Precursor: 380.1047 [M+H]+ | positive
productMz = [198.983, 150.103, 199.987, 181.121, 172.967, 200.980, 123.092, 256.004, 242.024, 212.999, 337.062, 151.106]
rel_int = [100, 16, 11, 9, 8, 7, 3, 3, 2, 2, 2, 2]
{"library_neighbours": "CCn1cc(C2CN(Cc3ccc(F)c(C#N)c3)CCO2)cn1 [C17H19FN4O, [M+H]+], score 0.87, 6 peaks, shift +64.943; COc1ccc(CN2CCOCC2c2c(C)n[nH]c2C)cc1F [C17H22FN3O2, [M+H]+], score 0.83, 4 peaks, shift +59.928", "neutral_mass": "379.0967", "formula": "C17H19Cl2N5O", "groups": "tertiary amine; pyridine; morpholine; imidazole; pyrazole; aryl chloride", "smiles": "Cc1n[nH]c(C)c1C1COCCN1Cc1cn2cc(Cl)cc(Cl)c2n1", "instrument": "Bruker timsTOF Pro 2", "collision_energy": "40 eV", "ccs": "186.9"}
